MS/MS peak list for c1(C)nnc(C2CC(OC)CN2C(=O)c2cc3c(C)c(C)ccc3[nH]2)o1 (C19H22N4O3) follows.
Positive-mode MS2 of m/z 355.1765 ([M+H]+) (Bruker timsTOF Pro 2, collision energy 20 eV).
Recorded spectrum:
<172.0762, 100>
<182.0931, 2>
<271.1445, 9>
<355.1769, 4>
